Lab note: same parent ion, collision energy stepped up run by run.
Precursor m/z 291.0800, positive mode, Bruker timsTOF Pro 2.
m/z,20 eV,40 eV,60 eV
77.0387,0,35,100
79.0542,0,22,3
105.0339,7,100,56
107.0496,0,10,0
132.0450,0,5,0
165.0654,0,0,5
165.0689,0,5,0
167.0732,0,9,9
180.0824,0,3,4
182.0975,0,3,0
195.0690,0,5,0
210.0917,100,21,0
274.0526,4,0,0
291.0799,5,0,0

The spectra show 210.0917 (C14H12NO+) as the strongest signal at low energy, with 77.0387 (C6H5+) taking its place at high energy.
Fragmented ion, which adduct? [M+H]+. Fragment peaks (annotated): 210.0917 C14H12NO+, 107.0496 C7H7O+, 105.0339 C7H5O+, 79.0542 C6H7+, 77.0387 C6H5+. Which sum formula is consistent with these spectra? C14H14N2O3S. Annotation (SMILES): Cc1ccc(NC(=O)c2ccccc2)cc1S(N)(=O)=O. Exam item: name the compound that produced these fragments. N-(4-methyl-3-sulfamoylphenyl)benzamide.
